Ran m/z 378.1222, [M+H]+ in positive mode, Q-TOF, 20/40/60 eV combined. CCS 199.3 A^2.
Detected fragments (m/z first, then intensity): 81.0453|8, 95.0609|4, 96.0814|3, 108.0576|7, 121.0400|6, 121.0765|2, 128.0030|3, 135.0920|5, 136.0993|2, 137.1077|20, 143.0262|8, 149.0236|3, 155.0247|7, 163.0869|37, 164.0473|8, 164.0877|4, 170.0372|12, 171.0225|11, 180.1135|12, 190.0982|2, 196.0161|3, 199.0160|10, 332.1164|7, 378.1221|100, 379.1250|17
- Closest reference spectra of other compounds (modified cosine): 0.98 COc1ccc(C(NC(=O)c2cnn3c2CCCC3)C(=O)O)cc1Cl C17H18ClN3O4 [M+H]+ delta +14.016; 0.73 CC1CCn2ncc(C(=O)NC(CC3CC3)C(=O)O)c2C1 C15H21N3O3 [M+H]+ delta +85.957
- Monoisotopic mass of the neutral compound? 377.1142
- Which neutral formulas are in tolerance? C18H26Cl2FNS (+0.6 ppm), C18H20ClN3O4 (+1.8 ppm), C15H22F2N3O2PS (+2.9 ppm), C16H16FN5O5 (+3.7 ppm); 117 CHNOPSFCl formulas within 10 ppm
- Which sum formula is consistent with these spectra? C18H20ClN3O4
- Sum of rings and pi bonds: 10
- Elucidated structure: C(=O)(O)C(NC(=O)c1cnn2c1CC(C)CC2)c1ccc(OC)c(Cl)c1
